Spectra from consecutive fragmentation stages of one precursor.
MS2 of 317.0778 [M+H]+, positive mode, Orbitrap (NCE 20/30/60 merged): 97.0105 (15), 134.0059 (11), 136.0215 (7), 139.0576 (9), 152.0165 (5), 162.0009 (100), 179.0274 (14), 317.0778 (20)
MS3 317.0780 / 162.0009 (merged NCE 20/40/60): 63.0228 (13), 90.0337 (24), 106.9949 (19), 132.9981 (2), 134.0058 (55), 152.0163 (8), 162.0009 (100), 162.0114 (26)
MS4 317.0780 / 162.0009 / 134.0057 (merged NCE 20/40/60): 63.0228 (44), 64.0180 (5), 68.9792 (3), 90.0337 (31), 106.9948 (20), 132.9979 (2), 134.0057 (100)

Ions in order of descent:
C16H17N2OS2+, minus C8H13NS gives C8H4NOS+, minus CO gives C7H4NS+
FORMULA	C16H16N2OS2
SMILES	CC(C)(CNC(=O)c1ccc2ncsc2c1)c1ccsc1
